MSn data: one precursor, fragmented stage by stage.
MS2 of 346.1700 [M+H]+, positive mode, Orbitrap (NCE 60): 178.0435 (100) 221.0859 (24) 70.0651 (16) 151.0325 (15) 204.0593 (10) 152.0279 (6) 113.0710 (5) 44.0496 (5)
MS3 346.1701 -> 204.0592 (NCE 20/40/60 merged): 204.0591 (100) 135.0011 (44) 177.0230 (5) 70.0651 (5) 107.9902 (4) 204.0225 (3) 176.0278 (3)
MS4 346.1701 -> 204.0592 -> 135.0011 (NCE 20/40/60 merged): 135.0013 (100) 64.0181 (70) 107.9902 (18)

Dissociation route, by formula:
C17H24N5OS+ -(C7H14N2O)-> C10H10N3S+ -(C4H7N)-> C6H3N2S+
- Deduce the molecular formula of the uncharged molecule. C17H23N5OS
- Deduced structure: n1cnc(N2CCN(C(=O)NC3CCCCC3)CC2)c2ccsc12
